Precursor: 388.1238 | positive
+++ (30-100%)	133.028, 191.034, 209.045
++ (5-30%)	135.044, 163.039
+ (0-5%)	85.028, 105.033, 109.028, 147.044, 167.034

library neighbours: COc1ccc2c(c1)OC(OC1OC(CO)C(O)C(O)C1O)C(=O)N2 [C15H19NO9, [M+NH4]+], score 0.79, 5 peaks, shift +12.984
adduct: [M+NH4]+
formula: C16H18O10
fragments: 209.045 C10H9O5+; 191.034 C10H7O4+; 163.039 C9H7O3+; 135.044 C8H7O2+; 133.028 C8H5O2+
groups: carboxylic acid, alcohol, glycoside, benzene ring
name: Thyrsifloside
smiles: OC1C(CO)OC(Oc2cc3c(cc2C=CC(=O)O)OCO3)C(O)C1O
instrument: Orbitrap ID-X
collision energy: stepped or merged NCE 15/20/60
